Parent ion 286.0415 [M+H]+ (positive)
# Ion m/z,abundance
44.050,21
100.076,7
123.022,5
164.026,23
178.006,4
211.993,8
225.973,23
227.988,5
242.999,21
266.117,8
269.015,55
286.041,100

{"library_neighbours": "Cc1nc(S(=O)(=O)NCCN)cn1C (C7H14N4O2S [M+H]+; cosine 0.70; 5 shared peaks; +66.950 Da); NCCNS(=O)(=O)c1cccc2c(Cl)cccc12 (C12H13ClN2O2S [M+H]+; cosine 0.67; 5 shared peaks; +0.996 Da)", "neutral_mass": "285.0339", "formula": "C11H12ClN3O2S", "fragments": "269.015 C11H10ClN2O2S+, 242.999 C9H8ClN2O2S+, 227.988 C9H7ClNO2S+, 225.973 C9H5ClNO2S+, 164.026 C9H7ClN+, 123.022 C2H7N2O2S+, 44.050 C2H6N+", "rdbe": "7", "class": "Isoquinolines and derivatives", "smiles": "NCCNS(=O)(=O)c1ccc(Cl)c2ccncc12", "instrument": "Orbitrap ID-X", "collision_energy": "NCE 20%"}
